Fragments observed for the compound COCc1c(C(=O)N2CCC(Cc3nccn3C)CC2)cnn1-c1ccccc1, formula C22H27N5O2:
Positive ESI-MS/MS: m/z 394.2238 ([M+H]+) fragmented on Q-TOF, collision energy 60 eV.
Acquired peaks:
- mz 95.061 rel 9
- mz 96.068 rel 10
- mz 109.076 rel 10
- mz 128.050 rel 38
- mz 130.066 rel 24
- mz 135.092 rel 8
- mz 155.061 rel 39
- mz 156.069 rel 17
- mz 157.076 rel 9
- mz 163.124 rel 32
- mz 183.056 rel 100
- mz 185.072 rel 47
Collision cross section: 193.5
